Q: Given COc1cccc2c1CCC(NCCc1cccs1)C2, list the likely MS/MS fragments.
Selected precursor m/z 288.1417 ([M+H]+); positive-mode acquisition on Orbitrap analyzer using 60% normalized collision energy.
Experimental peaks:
# STRONG, 30-100%
91.0540 111.0262 121.0647 146.0727 161.0962
# MEDIUM, 5-30%
105.0697 107.0490 119.0491 129.0698 130.0777 131.0491 131.0855
